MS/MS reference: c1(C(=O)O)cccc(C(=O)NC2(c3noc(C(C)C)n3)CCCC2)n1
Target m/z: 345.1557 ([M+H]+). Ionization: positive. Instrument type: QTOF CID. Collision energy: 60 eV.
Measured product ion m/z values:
mass: 66.0339, 67.0551, 78.0343, 82.0653, 92.0501, 94.0290, 103.0289, 104.0136, 109.0762, 121.0403, 122.0241, 149.0346, 159.0926, 171.0914, 179.1174, 215.0816
Abundance: 3, 4, 25, 5, 4, 62, 5, 26, 27, 45, 100, 5, 4, 3, 3, 4
annotation: -, C5H7+, C5H4N+, C5H8N+, C6H6N+, C5H4NO+, C6H3N2+, C6H2NO+, C6H9N2+, C6H5N2O+, C6H4NO2+, C7H5N2O2+, C10H11N2+, C11H11N2+, C10H15N2O+, C12H11N2O2+
